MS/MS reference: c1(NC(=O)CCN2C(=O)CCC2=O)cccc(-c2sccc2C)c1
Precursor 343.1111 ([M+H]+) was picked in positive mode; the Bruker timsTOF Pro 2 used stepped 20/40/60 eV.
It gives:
154.051	1.00 <C7H8NO3+>
126.056	0.10 <C6H8NO2+>
190.069	0.06 <C11H12NS+>
112.040	0.05 <C5H6NO2+>
343.112	0.03 <C18H19N2O3S+>
226.070	0.02 <C14H12NS+>
CCS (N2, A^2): 187.5
